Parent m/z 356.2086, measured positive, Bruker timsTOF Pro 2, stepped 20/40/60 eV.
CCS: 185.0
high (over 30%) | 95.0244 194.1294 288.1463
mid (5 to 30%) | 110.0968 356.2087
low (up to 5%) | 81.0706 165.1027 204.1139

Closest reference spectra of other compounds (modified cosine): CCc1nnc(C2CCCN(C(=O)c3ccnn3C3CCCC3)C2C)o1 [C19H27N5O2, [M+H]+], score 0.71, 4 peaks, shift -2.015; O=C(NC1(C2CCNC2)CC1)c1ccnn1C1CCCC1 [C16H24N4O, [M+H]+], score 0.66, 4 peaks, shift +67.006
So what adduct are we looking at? [M+H]+
Formulas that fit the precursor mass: C10H27FN9O2P (+1.1 ppm), C19H25N5O2 (+1.4 ppm), C13H30ClN5O4 (+7.6 ppm); 34 CHNOPSFCl formulas within 10 ppm
Provide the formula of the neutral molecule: C19H25N5O2
What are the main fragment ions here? 288.1463 C14H18N5O2+; 194.1294 C10H16N3O+; 95.0244 C4H3N2O+
Which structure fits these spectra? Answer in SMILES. Cc1noc(C23CCCC2CN(C(=O)c2ccnn2C2CCCC2)C3)n1
